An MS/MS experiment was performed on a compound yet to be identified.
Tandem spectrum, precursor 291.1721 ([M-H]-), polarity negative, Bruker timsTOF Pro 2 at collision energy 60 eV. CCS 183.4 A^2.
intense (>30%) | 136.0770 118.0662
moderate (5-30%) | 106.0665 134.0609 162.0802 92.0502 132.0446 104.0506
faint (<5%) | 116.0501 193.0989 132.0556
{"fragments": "162.0802 C9H10N2O-, 136.0770 C8H10NO-, 134.0609 C8H8NO-, 132.0446 C8H6NO-, 118.0662 C8H8N-, 106.0665 C7H8N-, 104.0506 C7H6N-, 92.0502 C6H6N-", "formula": "C16H24N2O3", "rdbe": "6", "name": "N-({[4-(2-hydroxyethyl)phenyl]carbamoyl}methyl)-4-methylpentanamide", "smiles": "CC(C)CCC(=O)NCC(=O)Nc1ccc(CCO)cc1"}
